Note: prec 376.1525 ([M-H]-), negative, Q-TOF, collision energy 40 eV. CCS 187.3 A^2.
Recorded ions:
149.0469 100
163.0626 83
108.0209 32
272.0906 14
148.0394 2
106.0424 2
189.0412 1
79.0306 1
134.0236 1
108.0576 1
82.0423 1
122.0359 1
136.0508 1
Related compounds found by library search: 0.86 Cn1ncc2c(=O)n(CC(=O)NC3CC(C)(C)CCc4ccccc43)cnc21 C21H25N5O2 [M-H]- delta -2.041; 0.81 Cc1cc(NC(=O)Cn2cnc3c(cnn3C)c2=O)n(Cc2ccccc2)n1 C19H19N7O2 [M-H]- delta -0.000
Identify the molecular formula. C19H19N7O2
Formula, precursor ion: C19H18N7O2-
Peak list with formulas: 272.0906 C11H10N7O2-; 163.0626 C7H7N4O-; 149.0469 C6H5N4O-; 108.0209 C4H2N3O-
Name: 2-{1-methyl-4-oxo-1H,4H,5H-pyrazolo[3,4-d]pyrimidin-5-yl}-N-[1-(2-phenylethyl)-1H-pyrazol-5-yl]acetamide
Proposed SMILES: Cn1ncc2c(=O)n(CC(=O)Nc3ccnn3CCc3ccccc3)cnc21
